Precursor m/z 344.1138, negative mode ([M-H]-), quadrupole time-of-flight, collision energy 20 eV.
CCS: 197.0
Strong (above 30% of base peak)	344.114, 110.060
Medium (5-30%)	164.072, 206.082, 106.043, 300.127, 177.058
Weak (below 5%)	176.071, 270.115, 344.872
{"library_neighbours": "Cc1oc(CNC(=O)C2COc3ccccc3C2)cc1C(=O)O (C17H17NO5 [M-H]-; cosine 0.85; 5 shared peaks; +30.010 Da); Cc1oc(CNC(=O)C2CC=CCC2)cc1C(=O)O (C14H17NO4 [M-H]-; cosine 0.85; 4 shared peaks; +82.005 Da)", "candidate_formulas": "C18H19NO6 (-0.5 ppm), C13H28ClNO3S2 (+3.4 ppm), C14H20F5NOS (+7.2 ppm), C14H23N3O3S2 (+8.7 ppm); 67 CHNOPSFCl formulas within 10 ppm", "formula": "C18H19NO6", "fragments": "300.127 C17H18NO4-; 177.058 C10H9O3-; 164.072 C9H10NO2-; 110.060 C6H8NO-; 106.043 C7H6O-", "smiles": "COc1ccc2c(c1)OCC(C(=O)NCc1cc(C(=O)O)c(C)o1)C2", "name": "5-{[(7-methoxy-3,4-dihydro-2H-1-benzopyran-3-yl)formamido]methyl}-2-methylfuran-3-carboxylic acid"}
